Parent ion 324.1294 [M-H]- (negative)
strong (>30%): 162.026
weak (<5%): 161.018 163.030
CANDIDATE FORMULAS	C17H19N5S (+1.7 ppm), C14H20FN5OS (-1.8 ppm), C14H26ClFNO2P (-2.1 ppm), C10H20FN5O6 (-9.5 ppm); 37 CHNOPSFCl formulas within 10 ppm
FORMULA	C17H19N5S
FRAGMENTS	162.026 C8H6N2S-, 161.018 C8H5N2S-
SMILES	C1CC1n1c(CSc2nc3cc(C)ccc3[nH]2)nnc1C1CC1
INSTRUMENT	Bruker timsTOF Pro 2
COLLISION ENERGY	40 eV
CCS	180.4
